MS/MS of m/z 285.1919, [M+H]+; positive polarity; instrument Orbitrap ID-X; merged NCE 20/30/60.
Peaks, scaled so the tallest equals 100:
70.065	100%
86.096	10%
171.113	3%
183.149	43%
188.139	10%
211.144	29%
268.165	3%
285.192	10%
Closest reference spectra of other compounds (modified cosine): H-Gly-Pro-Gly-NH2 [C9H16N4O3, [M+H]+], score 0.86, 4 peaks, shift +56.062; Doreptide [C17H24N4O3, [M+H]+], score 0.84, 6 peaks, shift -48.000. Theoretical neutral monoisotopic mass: 284.1848. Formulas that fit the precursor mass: C11H26F2N4S (0.0 ppm), C13H24N4O3 (-0.8 ppm), C8H25ClN8O (+2.2 ppm), C10H25FN4O4 (-4.8 ppm). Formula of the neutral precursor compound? C13H24N4O3. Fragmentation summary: 211.144 C11H19N2O2+, 183.149 C10H19N2O+, 70.065 C4H8N+. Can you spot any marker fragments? 86.096 = leucine/isoleucine immonium, 70.065 = pyrrolinium (proline/pyrrolidine immonium). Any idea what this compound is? Melanostatin. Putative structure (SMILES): CC(C)CC(NC(=O)C1CCCN1)C(=O)NCC(N)=O.
